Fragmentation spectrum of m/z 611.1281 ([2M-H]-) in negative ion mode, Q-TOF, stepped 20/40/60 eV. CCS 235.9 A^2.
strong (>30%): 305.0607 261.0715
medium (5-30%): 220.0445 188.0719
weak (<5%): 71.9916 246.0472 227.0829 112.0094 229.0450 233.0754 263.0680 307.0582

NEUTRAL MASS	306.0674
FORMULA	C14H14N2O4S
SMILES	COCc1cccc(C(=O)NCc2nc(C(=O)O)cs2)c1
